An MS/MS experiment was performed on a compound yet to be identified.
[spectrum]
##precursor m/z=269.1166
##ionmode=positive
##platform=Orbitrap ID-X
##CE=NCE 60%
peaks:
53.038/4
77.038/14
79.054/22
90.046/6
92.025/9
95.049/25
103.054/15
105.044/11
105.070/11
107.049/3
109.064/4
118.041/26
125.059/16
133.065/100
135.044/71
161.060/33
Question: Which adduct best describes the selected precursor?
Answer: [M+H]+
Question: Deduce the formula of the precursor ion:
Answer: C17H17O3+
Question: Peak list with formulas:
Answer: 161.060 C10H9O2+; 135.044 C8H7O2+; 133.065 C9H9O+
Question: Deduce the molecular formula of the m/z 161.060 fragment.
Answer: C10H9O2+
Question: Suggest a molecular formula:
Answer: C17H16O3
Question: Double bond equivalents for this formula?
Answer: 10
Question: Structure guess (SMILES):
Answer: COc1ccc(C=CC(=O)c2ccc(OC)cc2)cc1
Question: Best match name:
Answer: 4,4'-Dimethoxychalcone
